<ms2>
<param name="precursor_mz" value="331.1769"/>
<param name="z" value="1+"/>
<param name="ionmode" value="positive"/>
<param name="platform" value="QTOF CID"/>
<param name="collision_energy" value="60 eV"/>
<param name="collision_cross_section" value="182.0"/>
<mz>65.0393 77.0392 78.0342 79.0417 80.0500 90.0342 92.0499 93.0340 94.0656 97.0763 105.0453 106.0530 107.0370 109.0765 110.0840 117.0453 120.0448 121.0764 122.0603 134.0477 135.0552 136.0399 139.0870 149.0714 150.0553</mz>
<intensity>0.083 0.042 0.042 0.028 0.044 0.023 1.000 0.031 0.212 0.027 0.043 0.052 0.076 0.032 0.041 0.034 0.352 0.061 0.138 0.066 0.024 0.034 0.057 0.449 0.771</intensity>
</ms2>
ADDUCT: [M+H]+
CANDIDATE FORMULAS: C17H22N4O3 (+1.3 ppm), C14H23FN4O4 (-2.2 ppm), C14H29ClF2N2S (-3.6 ppm), C15H21F3N4O (+8.7 ppm); 39 CHNOPSFCl formulas within 10 ppm
FORMULA: C17H22N4O3
PRECURSOR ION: C17H23N4O3+
FRAGMENTS: 150.0553 C8H8NO2+, 149.0714 C8H9N2O+, 120.0448 C7H6NO+, 94.0656 C6H8N+, 92.0499 C6H6N+
GROUPS: amide, methoxy, pyridine, morpholine, pyrazole
SMILES: COc1nc(C)ccc1C(=O)N1CCOCC1c1c(C)n[nH]c1C
